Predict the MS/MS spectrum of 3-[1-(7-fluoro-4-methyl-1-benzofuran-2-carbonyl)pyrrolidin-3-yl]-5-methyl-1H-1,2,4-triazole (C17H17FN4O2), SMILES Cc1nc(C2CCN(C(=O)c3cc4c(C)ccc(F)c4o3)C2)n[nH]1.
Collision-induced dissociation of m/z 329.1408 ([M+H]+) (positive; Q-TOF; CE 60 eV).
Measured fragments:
S [> 30 %]: m/z 121.0456 [C8H6F+]	177.0355 [C10H6FO2+]
M [5–30 %]: m/z 75.0238	101.0392
W [≤ 5 %]: m/z 95.0299	136.0877
Collision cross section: 179.7
